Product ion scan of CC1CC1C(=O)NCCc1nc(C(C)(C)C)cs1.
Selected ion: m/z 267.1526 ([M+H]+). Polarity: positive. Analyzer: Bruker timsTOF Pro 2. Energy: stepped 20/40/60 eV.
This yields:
high, over 30%:
168.0849 [C9H14NS+]	267.1533 [C14H23N2OS+]
mid, 5 to 30%:
83.0492 [C5H7O+]	138.0376 [C7H8NS+]	152.0535 [C8H10NS+]	153.0610 [C8H11NS+]	156.0846 [C8H14NS+]
low, up to 5%:
112.0218 [C5H6NS+]	170.0814	185.1111 [C9H17N2S+]
